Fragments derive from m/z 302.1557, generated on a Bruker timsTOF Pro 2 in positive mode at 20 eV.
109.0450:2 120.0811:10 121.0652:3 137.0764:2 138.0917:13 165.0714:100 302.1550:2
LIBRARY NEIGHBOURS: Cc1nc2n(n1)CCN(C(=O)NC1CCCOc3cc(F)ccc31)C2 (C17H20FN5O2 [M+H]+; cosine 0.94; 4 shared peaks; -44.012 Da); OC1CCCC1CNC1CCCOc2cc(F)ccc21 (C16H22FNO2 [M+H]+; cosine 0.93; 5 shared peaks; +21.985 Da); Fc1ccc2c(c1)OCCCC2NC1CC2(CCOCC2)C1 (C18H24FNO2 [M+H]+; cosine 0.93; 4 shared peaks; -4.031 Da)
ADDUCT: [M+H]+
CANDIDATE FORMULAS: C9H23N3O8 (-0.3 ppm), C13H23F4NS (-1.0 ppm), C18H20FNO2 (+2.0 ppm), C13H20F5NO (+6.4 ppm); 25 CHNOPSFCl formulas within 10 ppm
FORMULA: C18H20FNO2
DIAGNOSTIC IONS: 109.0450 = fluorobenzyl
GROUPS: alcohol; secondary amine; benzene ring; aryl fluoride
SMILES: OCc1ccccc1CNC1CCCOc2cc(F)ccc21
